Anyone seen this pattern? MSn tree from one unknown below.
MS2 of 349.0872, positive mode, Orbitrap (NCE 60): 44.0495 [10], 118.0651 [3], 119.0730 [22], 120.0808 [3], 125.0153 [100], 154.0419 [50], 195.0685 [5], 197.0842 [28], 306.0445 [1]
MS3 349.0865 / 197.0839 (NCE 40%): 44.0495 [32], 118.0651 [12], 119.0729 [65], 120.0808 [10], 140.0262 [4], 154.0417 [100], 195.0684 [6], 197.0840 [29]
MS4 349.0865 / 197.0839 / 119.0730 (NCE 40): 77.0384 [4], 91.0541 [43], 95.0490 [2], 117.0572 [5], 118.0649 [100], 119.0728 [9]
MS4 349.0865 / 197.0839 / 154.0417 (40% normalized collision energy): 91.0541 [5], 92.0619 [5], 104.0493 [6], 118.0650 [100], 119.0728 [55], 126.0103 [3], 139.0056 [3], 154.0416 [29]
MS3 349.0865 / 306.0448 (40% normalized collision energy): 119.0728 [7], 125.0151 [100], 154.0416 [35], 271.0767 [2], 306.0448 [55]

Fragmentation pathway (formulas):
C18H19Cl2N2O+, minus C8H5ClO gives C10H14ClN2+, minus C2H5ClN gives C8H9N+
C18H19Cl2N2O+, minus C8H5ClO gives C10H14ClN2+, minus C2H5N gives C8H9ClN+
C18H19Cl2N2O+, minus C2H5N gives C16H14Cl2NO+
Precursor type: [M+H]+. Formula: C18H18Cl2N2O. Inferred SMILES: c1cc(Cl)ccc1N1CCN(C(=O)Cc2ccc(Cl)cc2)CC1.
